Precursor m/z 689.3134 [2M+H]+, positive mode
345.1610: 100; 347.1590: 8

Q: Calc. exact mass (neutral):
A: 344.1532
Q: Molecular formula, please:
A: C15H20N8S
Q: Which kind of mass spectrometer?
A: Bruker timsTOF Pro 2
Q: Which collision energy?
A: 20 eV
Q: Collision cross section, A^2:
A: 253.5
